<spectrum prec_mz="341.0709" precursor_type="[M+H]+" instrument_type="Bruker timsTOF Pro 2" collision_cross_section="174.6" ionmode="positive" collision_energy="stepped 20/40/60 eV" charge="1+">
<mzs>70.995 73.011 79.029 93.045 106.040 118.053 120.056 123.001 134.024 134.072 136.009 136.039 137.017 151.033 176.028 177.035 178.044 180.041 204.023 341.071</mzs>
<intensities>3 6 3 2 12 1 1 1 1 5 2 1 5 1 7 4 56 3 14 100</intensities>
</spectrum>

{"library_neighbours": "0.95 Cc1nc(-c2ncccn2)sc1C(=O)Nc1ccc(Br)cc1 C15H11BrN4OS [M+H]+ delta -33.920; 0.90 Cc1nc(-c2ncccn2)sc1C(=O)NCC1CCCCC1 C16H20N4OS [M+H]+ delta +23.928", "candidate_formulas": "C16H12N4O3S (+1.8 ppm), C13H19ClFO5P (-1.9 ppm), C16H15ClF2N2S (+7.0 ppm); 118 CHNOPSFCl formulas within 10 ppm", "formula": "C16H12N4O3S", "smiles": "Cc1nc(-c2ncccn2)sc1C(=O)Nc1ccc2c(c1)OCO2"}
